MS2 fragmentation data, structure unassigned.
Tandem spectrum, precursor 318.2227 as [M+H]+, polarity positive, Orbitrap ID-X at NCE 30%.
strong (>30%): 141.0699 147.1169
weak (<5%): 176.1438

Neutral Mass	317.2143
Precursor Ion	C23H28N+
Fragments	147.1169 C11H15+, 141.0699 C11H9+
Formula	C23H27N
Class	Benzenoids > Naphthalenes
Smiles	CN(Cc1ccc(C(C)(C)C)cc1)Cc1cccc2ccccc12
Name	butenafine
